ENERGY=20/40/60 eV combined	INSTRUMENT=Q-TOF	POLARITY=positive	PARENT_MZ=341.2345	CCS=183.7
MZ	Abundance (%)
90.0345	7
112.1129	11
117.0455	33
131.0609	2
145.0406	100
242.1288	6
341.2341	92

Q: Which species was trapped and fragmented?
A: [M+H]+
Q: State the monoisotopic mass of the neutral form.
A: 340.2263
Q: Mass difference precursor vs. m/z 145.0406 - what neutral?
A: C12H24N2
Q: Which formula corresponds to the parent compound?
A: C20H28N4O
Q: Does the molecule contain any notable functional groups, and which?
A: amide; tertiary amine; benzene ring; piperidine; pyrazole
Q: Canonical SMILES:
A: CC1CCN(CC2CCCN(C(=O)c3cccc4[nH]ncc34)C2)CC1
